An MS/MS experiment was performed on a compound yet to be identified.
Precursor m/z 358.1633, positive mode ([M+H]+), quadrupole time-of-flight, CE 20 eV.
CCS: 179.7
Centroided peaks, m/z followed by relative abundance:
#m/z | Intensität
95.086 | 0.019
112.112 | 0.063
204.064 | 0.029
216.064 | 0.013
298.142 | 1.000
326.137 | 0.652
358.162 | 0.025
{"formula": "C18H22F3NO3", "smiles": "COC(=O)C1(CNC(=O)Cc2ccc(C(F)(F)F)cc2)CCCCC1"}
